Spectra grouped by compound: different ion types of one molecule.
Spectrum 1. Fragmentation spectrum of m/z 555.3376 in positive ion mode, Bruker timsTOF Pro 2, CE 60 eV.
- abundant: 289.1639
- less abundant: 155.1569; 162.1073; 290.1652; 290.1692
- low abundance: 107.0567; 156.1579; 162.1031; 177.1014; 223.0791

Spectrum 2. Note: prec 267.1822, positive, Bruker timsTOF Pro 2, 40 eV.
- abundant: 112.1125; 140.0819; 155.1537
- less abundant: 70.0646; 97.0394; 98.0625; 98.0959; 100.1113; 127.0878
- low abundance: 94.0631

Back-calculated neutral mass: 266.1742 from 555.3376 as [2M+Na]+; 266.1749 from 267.1822 as [M+H]+.
Empirical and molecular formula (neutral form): C13H22N4O2
MS2 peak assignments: from the [M+H]+ precursor, 155.1537 C9H19N2+, 140.0819 C6H10N3O+, 112.1125 C7H14N+, 98.0959 C6H12N+, 97.0394 C4H5N2O+
Canonical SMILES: Cc1nnc(CN2CCCNC(=O)C2CC(C)C)o1
